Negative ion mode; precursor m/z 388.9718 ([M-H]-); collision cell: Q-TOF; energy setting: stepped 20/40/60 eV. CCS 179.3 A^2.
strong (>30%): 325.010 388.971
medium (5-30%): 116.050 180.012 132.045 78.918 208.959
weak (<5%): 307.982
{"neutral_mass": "389.9786", "precursor_ion": "C15H10BrN4O2S-", "fragments": "180.012 C8H6NO2S-; 116.050 C8H6N-; 78.918 Br-", "diagnostic_ions": "78.918 = bromide", "formula": "C15H11BrN4O2S", "rdbe": "12", "groups": "aniline nitrogen; nitrile; sulfonamide; benzene ring; imidazole; aryl bromide", "smiles": "Cc1cc(C#N)ccc1S(=O)(=O)Nc1nc2cc(Br)ccc2[nH]1"}
